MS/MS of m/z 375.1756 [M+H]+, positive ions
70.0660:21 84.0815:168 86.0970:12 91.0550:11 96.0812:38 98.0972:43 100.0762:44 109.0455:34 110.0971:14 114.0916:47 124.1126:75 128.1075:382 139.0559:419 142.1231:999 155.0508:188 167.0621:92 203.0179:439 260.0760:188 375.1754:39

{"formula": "C17H27FN2O4S", "fragments": "203.0179 C8H8FO3S+, 142.1231 C8H16NO+, 139.0559 C8H8FO+", "diagnostic_ions": "109.0455 = fluorobenzyl, 100.0762 = methylene-morpholinium", "smiles": "c1(S(=O)(=O)N(C)CCN2CC(C)OC(C)C2)ccc(OC)c(F)c1C", "instrument": "Bruker timsTOF Pro 2", "collision_energy": "40 eV", "ccs": "185.1"}
